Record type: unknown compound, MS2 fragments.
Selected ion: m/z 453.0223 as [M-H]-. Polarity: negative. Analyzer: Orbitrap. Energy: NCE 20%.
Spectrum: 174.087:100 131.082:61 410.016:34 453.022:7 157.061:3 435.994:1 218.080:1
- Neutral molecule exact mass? 454.0310
- Precursor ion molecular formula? C17H18BrN4O4S-
- What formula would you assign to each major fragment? 410.016 C16H17BrN3O3S-, 174.087 C6H12N3O3-, 157.061 C6H9N2O3-, 131.082 C5H11N2O2-
- Composition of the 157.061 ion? C6H9N2O3-
- Which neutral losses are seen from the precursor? CHNO (isocyanic acid) to 410.016
- Formula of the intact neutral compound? C17H19BrN4O4S
- how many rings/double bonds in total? 10
- Substructure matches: carboxylic acid, amide, urea, benzene ring, thiazole, aryl bromide
- Annotated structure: NC(=O)NCCCC(NC(=O)Cc1csc(-c2cccc(Br)c2)n1)C(=O)O
